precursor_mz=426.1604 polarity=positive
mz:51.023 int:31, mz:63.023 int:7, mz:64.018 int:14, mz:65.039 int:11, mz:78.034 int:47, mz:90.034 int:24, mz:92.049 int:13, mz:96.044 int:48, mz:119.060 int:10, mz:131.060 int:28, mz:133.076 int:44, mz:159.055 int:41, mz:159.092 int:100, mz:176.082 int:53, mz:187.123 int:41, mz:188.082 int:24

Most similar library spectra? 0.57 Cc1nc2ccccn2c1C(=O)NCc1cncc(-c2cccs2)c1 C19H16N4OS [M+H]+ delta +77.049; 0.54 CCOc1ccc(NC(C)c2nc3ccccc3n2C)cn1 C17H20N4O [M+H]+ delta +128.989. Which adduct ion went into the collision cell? [M+H]+. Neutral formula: C21H23N5O3S. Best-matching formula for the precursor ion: C21H24N5O3S+. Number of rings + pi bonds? 13. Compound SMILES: Cc1nc2ccccn2c1C(=O)N1CCC(N2c3ccccc3N(C)S2(=O)=O)CC1. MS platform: Orbitrap ID-X, MSn scans merged into one pseudo-MS2. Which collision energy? merged NCE 20/30/40/60.
